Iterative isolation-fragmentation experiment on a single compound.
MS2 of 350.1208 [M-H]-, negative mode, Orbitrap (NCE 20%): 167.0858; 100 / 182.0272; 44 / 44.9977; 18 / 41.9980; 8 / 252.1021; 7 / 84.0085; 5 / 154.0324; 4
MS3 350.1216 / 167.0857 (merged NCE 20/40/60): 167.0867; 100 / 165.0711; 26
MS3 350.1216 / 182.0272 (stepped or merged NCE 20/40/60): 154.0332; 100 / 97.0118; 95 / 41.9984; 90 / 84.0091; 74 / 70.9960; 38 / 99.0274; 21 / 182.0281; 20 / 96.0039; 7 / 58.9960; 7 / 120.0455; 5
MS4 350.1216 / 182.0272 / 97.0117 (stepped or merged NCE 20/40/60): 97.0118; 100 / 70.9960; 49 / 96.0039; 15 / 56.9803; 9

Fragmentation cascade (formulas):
C21H20NO2S-, minus C8H9NO2S gives C13H11-
C21H20NO2S-, minus C13H12 gives C8H8NO2S-, minus C3H3NO2 gives C5H5S-
State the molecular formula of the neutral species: C21H21NO2S. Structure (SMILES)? Cc1ccsc1C(O)CNC(=O)C(c1ccccc1)c1ccccc1.
